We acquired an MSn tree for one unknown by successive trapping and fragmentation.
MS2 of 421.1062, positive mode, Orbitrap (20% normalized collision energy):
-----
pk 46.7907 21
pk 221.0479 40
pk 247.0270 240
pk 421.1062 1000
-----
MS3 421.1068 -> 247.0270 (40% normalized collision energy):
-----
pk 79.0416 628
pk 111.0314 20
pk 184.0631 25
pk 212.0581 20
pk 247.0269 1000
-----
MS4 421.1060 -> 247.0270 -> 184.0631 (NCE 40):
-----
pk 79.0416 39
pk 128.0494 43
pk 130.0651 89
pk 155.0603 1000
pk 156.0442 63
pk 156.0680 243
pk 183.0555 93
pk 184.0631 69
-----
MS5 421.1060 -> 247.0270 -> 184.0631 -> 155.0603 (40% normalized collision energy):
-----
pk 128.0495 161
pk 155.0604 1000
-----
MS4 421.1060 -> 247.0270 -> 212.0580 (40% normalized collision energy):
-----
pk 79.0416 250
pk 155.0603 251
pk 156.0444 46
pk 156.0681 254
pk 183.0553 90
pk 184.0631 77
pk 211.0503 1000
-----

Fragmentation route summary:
C22H18ClN4O3+ -(C10H10N2O)-> C12H8ClN2O2+ -(CClO)-> C11H8N2O+ -(CHO)-> C10H7N2+
C22H18ClN4O3+ -(C10H10N2O)-> C12H8ClN2O2+ -(Cl)-> C12H8N2O2+
Which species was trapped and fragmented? [M+H]+
Formula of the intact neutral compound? C22H17ClN4O3
Can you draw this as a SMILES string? Cn1nc(CC(=O)Nc2ccc(Oc3ccncc3)c(Cl)c2)c2ccccc2c1=O
